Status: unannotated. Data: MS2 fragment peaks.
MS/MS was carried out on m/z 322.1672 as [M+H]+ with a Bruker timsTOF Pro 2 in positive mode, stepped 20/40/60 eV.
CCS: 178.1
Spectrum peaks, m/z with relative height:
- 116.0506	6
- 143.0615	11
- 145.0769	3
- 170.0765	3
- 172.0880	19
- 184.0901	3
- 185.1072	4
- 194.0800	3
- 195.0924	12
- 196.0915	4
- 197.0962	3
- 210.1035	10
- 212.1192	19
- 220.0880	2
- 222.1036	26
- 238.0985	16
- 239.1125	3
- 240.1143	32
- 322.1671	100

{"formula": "C18H19N5O", "smiles": "N#Cc1cc2c(nc1N1CCC(c3nc(C4CC4)no3)C1)CCC2"}
